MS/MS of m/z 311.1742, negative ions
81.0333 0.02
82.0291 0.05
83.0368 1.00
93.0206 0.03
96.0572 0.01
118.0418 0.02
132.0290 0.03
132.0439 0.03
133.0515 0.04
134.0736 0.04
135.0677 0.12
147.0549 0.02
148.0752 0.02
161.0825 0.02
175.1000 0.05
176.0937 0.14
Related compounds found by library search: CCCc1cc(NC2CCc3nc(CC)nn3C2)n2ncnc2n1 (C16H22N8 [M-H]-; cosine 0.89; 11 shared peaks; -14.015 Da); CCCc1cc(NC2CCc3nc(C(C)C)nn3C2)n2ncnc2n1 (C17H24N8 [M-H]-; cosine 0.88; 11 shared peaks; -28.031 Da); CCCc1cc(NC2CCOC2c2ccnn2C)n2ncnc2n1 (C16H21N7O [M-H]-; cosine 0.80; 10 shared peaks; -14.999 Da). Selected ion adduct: [M-H]-. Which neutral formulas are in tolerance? C15H20N8 (+1.2 ppm), C11H25FN4O5 (+1.9 ppm), C14H25ClN6 (-4.6 ppm), C14H24N4O4 (+5.5 ppm); 23 CHNOPSFCl formulas within 10 ppm. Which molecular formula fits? C15H20N8. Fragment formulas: 176.0937 C8H10N5-, 175.1000 C9H11N4-, 135.0677 C6H7N4-, 134.0736 C7H8N3-, 133.0515 C6H5N4-. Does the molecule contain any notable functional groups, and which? pyrimidine. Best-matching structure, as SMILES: CCCc1cc(NC2CCc3nc(C)nn3C2)n2ncnc2n1. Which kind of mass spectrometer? Bruker timsTOF Pro 2. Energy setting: 60 eV. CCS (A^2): 182.8.
